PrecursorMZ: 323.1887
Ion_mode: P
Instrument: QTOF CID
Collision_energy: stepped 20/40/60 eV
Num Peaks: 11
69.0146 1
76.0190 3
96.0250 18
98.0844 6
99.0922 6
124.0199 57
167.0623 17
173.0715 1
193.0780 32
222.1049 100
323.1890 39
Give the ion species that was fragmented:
[M+H]+
Formulas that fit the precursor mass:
C16H23FN4O2 (+2.9 ppm), C9H20F2N10O (+7.6 ppm), C21H23FN2 (-9.6 ppm); 25 CHNOPSFCl formulas within 10 ppm
Give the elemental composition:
C16H23FN4O2
For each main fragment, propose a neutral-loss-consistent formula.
222.1049 C11H13FN3O+, 193.0780 C10H10FN2O+, 167.0623 C8H8FN2O+, 124.0199 C6H3FNO+, 96.0250 C5H3FN+
Which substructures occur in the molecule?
amide, tertiary amine, pyridine, piperazine, aryl fluoride
Output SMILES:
CCC(C)NC(=O)CN1CCN(C(=O)c2ccncc2F)CC1
